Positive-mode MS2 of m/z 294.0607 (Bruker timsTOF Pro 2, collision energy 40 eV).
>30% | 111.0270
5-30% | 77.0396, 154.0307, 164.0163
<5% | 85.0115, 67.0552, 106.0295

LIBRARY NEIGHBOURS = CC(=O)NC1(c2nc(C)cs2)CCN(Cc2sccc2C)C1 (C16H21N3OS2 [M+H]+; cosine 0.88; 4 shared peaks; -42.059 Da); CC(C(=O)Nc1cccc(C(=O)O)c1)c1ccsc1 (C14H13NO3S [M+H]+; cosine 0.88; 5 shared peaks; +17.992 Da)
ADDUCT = [M+H]+
FORMULA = C14H12FNO3S
GROUPS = carboxylic acid; amide; benzene ring; thiophene; aryl fluoride
SMILES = OC(=O)c1ccc(F)c(NC(=O)C(C)c2ccsc2)c1
NAME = 4-fluoro-3-[2-(thiophen-3-yl)propanamido]benzoic acid
